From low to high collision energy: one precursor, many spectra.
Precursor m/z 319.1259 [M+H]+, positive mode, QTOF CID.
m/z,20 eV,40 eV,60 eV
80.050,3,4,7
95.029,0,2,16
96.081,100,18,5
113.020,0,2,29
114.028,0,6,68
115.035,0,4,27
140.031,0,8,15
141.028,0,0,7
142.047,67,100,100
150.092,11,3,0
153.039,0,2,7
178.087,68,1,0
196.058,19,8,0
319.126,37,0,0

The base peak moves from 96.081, C6H10N+, at the lowest energy to 142.047, C7H6F2N+, at the highest.
fragments: 196.058 C10H8F2NO+, 178.087 C10H12NO2+, 150.092 C9H12NO+, 142.047 C7H6F2N+, 140.031 C7H4F2N+, 115.035 C6H5F2+, 114.028 C6H4F2+, 113.020 C6H3F2+
formula: C17H16F2N2O2
smiles: C#CCN(C(=O)C1CC(=O)N(c2ccc(F)c(F)c2)C1)C1CC1
